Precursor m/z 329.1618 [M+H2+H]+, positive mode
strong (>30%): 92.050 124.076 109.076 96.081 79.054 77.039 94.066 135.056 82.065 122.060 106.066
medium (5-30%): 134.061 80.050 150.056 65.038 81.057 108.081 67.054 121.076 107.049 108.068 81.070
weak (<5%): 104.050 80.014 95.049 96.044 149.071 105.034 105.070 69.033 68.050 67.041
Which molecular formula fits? C16H23ClN2O3. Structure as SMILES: COc1ccc(CCNC(=O)N2CCCC(CO)C2)c(Cl)c1. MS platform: Bruker timsTOF Pro 2. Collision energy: 60 eV. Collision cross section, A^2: 181.4.
